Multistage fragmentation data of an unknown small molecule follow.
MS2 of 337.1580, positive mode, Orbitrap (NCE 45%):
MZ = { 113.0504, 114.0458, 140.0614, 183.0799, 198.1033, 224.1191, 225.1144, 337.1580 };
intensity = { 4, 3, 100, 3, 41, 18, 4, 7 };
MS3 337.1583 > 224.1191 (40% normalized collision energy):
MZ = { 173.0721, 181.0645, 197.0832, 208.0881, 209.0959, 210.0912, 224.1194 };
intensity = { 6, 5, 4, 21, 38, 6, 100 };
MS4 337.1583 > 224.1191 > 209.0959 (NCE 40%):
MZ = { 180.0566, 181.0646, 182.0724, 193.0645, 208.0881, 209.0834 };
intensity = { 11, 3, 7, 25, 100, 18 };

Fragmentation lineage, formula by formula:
C15H19F2N6O+ -(C4H4FN3)-> C11H15FN3O+ -(CH3)-> C10H12FN3O+
{"adduct": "[M+H]+", "formula": "C15H18F2N6O", "smiles": "CC(C)c1nc(N2CCN(c3ncncc3F)CC2)[nH]c(=O)c1F"}
